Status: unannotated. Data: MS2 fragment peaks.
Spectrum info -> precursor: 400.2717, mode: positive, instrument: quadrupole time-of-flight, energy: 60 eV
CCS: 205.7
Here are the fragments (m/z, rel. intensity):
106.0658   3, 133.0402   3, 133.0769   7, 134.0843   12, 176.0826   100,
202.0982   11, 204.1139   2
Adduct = [M+H]+
Neutral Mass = 399.2634
Precursor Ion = C22H34N5O2+
Fragments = 202.0982 C11H12N3O+, 176.0826 C9H10N3O+, 134.0843 C8H10N2+, 133.0769 C8H9N2+
Formula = C22H33N5O2
Rdbe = 9
Groups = tertiary amine; aniline nitrogen; urea; pyridine; piperazine; pyrrolidine
Smiles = CCN1CCN(c2ccc(CNC(=O)N3CC4(CCC4)C4COCC43)cn2)CC1
